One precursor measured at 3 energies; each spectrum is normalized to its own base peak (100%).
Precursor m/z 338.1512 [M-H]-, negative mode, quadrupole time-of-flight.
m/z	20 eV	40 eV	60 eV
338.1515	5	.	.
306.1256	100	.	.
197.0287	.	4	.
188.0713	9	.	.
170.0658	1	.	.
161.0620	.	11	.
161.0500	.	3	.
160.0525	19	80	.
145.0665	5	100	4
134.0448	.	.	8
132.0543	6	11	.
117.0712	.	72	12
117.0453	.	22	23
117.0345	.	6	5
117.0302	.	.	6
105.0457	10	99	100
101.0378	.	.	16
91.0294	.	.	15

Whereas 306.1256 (C18H16N3O2-) is the most intense fragment under gentle conditions, 105.0457 (C6H5N2-) prevails under harsh ones.
- Identify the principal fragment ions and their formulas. 306.1256 C18H16N3O2-; 161.0620 C10H9O2-; 160.0525 C8H6N3O-; 145.0665 C10H9O-; 117.0712 C9H9-; 117.0453 C7H5N2-; 105.0457 C6H5N2-; 101.0378 C8H5-
- Provide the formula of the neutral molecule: C19H21N3O3
- What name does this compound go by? 2-[(4R)-1-(3-ethyl-1-benzofuran-2-carbonyl)-4-methoxypyrrolidin-2-yl]-1H-imidazole
- Proposed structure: CCc1c(C(=O)N2CC(OC)CC2c2ncc[nH]2)oc2ccccc12
